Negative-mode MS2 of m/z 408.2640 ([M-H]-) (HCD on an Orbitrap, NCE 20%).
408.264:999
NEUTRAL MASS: 409.2729
CANDIDATE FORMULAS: C18H40N3O5P (+1.8 ppm), C22H39ClF3N (-2.5 ppm), C13H32F5N9 (+2.9 ppm), C25H35N3O2 (-4.0 ppm); 17 CHNOPSFCl formulas within 5 ppm
FORMULA: C25H35N3O2
